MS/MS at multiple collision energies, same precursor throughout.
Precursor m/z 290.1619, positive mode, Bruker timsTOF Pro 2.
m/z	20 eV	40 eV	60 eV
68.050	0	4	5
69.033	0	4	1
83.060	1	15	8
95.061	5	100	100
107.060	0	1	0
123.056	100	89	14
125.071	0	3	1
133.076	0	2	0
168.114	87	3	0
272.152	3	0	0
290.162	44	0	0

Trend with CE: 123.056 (C6H7N2O+) dominant early, 95.061 (C5H7N2+) dominant late.
Adduct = [M+H]+
Fragments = 168.114 C8H14N3O+; 123.056 C6H7N2O+; 95.061 C5H7N2+; 83.060 C4H7N2+
Formula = C14H19N5O2
Smiles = C1C(O)C(n2cc(C)cn2)C1NC(=O)Cc1nc[nH]c1C
